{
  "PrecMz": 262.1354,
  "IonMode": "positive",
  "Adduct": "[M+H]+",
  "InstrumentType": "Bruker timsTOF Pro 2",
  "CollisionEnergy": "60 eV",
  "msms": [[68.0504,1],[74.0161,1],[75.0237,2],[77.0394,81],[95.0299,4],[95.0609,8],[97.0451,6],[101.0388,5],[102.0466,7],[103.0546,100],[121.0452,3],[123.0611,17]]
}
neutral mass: 261.1277
precursor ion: C14H17FN3O+
fragments: 123.0611 C8H8F+; 103.0546 C8H7+; 95.0609 C5H7N2+
formula: C14H16FN3O
smiles: Cc1n[nH]c(C)c1NC(=O)C(C)c1ccccc1F
